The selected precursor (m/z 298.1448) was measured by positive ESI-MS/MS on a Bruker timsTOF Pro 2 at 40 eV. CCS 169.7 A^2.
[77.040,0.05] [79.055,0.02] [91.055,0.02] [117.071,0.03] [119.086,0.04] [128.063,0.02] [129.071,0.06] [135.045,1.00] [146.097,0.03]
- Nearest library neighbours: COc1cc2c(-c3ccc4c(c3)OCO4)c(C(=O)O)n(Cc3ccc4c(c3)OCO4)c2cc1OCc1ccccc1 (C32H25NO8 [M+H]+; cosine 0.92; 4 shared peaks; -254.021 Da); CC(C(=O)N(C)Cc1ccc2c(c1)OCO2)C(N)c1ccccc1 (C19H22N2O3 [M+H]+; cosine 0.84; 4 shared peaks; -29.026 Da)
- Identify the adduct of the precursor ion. [M+H]+
- Which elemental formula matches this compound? C18H19NO3
- Exercise: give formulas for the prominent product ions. 135.045 C8H7O2+, 129.071 C10H9+, 77.040 C6H5+
- Annotated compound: (2-{4H,5H,6H-cyclopenta[c]furan-1-carbonyl}-1,2,3,4-tetrahydroisoquinolin-1-yl)methanol
- Please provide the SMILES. O=C(c1occ2c1CCC2)N1CCc2ccccc2C1CO
